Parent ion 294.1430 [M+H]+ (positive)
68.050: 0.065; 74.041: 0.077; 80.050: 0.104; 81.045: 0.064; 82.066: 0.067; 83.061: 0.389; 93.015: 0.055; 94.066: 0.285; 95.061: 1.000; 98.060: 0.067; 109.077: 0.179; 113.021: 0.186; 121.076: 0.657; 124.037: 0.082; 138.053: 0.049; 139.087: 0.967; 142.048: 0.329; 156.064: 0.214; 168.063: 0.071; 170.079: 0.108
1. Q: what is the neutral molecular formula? C12H18F3N3O2
2. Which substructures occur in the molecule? alcohol, tertiary amine, morpholine, pyrazole, trifluoromethyl
3. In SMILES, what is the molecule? N1(CC(O)C(F)(F)F)CCOC(Cn2cc(C)cn2)C1
4. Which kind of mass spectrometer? Bruker timsTOF Pro 2
5. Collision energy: 60 eV
6. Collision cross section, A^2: 158.1
